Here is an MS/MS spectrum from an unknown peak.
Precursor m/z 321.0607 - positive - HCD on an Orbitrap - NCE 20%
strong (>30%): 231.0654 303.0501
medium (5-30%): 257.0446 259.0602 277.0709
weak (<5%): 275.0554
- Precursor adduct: [M+H]+
- Provide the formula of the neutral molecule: C15H12O8
- SMILES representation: COc1cc(O)c(C(=O)O)c(-c2c(C)cc(C(=O)O)oc2=O)c1
- What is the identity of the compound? alternarian acid
